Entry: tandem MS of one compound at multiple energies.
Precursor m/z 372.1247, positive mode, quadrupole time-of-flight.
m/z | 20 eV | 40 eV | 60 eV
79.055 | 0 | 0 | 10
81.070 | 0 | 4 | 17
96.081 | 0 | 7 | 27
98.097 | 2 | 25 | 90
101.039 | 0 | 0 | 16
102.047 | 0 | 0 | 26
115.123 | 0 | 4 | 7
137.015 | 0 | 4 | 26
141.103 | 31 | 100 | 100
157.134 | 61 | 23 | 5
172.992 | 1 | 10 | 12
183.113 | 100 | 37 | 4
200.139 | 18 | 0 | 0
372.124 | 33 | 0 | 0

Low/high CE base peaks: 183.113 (C9H15N2O2+) / 141.103 (C7H13N2O+).
adduct	[M+H]+
fragments	200.139 C9H18N3O2+, 183.113 C9H15N2O2+, 172.992 C8H7Cl2+, 157.134 C8H17N2O+, 141.103 C7H13N2O+, 137.015 C8H6Cl+, 102.047 C8H6+, 101.039 C8H5+
formula	C17H23Cl2N3O2
smiles	CC(=O)NCC1CCCN(C(=O)NC(C)c2cc(Cl)ccc2Cl)C1
